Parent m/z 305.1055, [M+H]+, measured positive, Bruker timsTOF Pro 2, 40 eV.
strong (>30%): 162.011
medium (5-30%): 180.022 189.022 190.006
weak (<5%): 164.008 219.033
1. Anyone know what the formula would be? C16H17ClN2O2
2. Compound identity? 7-chloro-N-[(3-methyloxolan-3-yl)methyl]quinoline-2-carboxamide
3. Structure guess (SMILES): CC1(CNC(=O)c2ccc3ccc(Cl)cc3n2)CCOC1
